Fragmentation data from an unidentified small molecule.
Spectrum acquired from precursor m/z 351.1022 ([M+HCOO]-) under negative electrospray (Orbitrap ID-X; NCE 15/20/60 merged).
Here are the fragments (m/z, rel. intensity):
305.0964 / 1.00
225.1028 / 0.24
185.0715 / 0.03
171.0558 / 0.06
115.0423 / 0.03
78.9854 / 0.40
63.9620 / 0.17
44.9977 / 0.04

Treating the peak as [M+HCOO]- leaves a neutral of 351.1022 - 44.9982 = 306.1040 Da.
Taking C15H18N2O3S from the 27 candidates at 5 ppm (+0.6 ppm error, RDBE 8).
Assign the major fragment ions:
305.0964 C15H17N2O3S-, loss of formic acid from the adduct (CH2O2)
225.1028 C14H13N2O-, loss of C2H6O4S
171.0558 C10H7N2O-, loss of C6H12O4S
78.9854 CH3O2S-, loss of C15H16N2O3
63.9620 O2S-, loss of C16H19N2O3
The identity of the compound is CS(=O)(=O)C1CCCN(C(=O)c2ccc3cc[nH]c3c2)C1, formula C15H18N2O3S.
